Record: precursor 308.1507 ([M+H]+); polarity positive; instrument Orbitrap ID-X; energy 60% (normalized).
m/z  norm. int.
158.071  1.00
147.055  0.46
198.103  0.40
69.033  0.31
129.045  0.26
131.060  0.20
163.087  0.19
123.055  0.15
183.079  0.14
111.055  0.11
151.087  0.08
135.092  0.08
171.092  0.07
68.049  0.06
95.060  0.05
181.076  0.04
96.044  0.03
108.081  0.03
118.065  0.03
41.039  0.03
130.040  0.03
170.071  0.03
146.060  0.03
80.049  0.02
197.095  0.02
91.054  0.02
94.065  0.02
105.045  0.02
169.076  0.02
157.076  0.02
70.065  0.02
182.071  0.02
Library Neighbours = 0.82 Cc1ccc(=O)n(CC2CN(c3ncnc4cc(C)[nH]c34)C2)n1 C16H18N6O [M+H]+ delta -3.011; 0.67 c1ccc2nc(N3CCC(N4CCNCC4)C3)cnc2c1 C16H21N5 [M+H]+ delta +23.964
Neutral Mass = 307.1433
Candidate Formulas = C17H17N5O (+0.4 ppm), C13H22FNO6 (+1.0 ppm), C14H18FN5O2 (-3.4 ppm); 11 CHNOPSFCl formulas within 5 ppm
Formula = C17H17N5O
Smiles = Cc1ccc(=O)n(CC2CN(c3cnc4ccccc4n3)C2)n1
